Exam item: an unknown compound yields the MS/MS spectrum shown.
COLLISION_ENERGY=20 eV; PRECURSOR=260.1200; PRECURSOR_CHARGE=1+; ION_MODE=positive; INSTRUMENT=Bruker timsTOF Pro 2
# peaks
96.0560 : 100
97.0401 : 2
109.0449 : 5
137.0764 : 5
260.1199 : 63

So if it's [M+H]+, the molecule itself is 260.1200 - 1.0073 = 259.1127 Da.
A 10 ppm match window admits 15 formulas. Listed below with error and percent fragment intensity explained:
C11H15F2N3O2 -2.0 ppm, 100%
C14H14FN3O +2.4 ppm, 100%
C12H19FNO2P -3.9 ppm, 100%
C7H11F2N9 +8.4 ppm, 100%
C9H17N5O2S +9.4 ppm, 100%
Both C14H14FN3O and C7H11F2N9 account for the product ions equally. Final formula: C14H14FN3O (+2.4 ppm, RDBE 9).
Consistent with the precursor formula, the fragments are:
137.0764 C9H10F+, loss of C5H5N3O
109.0449 C7H6F+, loss of C7H9N3O; fluorobenzyl
96.0560 C4H6N3+, loss of C10H9FO
Bond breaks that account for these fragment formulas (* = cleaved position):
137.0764 *C(C)Cc1cccc(F)c1
109.0449 *Cc1cccc(F)c1
96.0560 *Nc1cnccn1
Our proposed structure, CC(Cc1cccc(F)c1)C(=O)Nc1cnccn1, matches the formula C14H14FN3O.
